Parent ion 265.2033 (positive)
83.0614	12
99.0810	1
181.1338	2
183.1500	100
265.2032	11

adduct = [M+H]+
neutral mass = 264.1950
formula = C14H24N4O
fragments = 183.1500 C10H19N2O+, 83.0614 C4H7N2+
smiles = Cn1ccnc1C1CNCCN1CC1CCOCC1
instrument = Bruker timsTOF Pro 2
collision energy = 20 eV
ccs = 165.2
